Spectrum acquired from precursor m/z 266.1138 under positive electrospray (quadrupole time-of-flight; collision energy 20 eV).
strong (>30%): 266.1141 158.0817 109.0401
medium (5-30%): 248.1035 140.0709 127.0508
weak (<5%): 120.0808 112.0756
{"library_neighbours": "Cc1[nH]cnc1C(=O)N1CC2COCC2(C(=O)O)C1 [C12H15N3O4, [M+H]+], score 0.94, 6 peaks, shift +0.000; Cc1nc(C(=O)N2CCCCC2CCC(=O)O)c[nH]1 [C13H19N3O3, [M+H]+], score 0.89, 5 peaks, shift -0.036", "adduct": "[M+H]+", "candidate_formulas": "C12H15N3O4 (+1.0 ppm), C10H17F2N3OS (+1.8 ppm), C7H16ClN7O2 (+4.2 ppm), C11H20ClNO4 (-5.9 ppm); 16 CHNOPSFCl formulas within 10 ppm", "formula": "C12H15N3O4", "precursor_ion": "C12H16N3O4+", "groups": "carboxylic acid, amide, pyrrolidine, imidazole", "smiles": "Cc1nc(C(=O)N2CC3COCC3(C(=O)O)C2)c[nH]1"}
